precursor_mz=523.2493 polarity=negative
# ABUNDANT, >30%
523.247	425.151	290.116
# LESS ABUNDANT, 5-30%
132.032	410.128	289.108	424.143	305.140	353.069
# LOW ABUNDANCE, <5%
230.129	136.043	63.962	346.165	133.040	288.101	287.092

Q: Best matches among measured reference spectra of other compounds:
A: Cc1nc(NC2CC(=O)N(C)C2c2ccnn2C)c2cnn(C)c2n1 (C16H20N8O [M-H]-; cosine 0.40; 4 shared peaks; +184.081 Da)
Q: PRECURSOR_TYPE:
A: [M-H]-
Q: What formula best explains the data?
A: C27H36N6O3S
Q: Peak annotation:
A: 410.128 C20H20N5O3S-; 136.043 C4H10NO2S-; 63.962 O2S-
Q: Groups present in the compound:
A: tertiary amine, aniline nitrogen, sulfonamide, benzene ring, pyrrolidine, pyrimidine
Q: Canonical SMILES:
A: Cc1cnc(Nc2ccc(OCCN3CCCC3)cc2)nc1Nc1cccc(S(=O)(=O)NC(C)(C)C)c1
Q: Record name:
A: Fedratinib
Q: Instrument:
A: Orbitrap ID-X
Q: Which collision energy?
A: NCE 20/45/60 merged
